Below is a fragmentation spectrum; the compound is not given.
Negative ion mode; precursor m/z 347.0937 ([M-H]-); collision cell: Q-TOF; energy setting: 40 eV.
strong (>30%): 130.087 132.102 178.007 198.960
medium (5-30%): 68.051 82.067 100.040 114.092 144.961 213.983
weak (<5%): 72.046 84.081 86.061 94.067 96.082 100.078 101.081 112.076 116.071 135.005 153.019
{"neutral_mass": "348.1007", "precursor_ion": "C15H21Cl2N2O3-", "fragments": "213.983 C9H6Cl2NO-, 198.960 C8H3Cl2NO-, 178.007 C9H5ClNO-, 144.961 C6H3Cl2-, 132.102 C6H14NO2-, 130.087 C6H12NO2-, 114.092 C6H12NO-, 82.067 C5H8N-", "formula": "C15H22Cl2N2O3", "rdbe": "5", "groups": "alcohol, urea, benzene ring, aryl chloride", "smiles": "CC(O)CN(C(=O)NC(C)c1cc(Cl)ccc1Cl)C(C)CO"}
